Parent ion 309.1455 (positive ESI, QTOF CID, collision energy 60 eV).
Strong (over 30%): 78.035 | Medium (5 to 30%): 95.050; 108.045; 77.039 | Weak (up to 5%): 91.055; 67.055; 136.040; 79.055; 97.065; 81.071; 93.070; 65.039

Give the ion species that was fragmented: [M+H]+. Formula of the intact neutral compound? C15H20N2O5. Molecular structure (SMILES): COc1cccnc1C(=O)NCC(C(=O)O)C1CCOCC1. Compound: 3-[(3-methoxypyridin-2-yl)formamido]-2-(oxan-4-yl)propanoic acid.
